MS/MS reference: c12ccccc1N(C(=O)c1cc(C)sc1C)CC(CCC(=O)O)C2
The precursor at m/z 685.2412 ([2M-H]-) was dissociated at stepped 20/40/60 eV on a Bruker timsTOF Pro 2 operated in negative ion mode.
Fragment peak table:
111.027:0.04 "C6H7S-"
298.128:0.32 "C18H20NOS-"
342.118:1.00 "C19H20NO3S-"
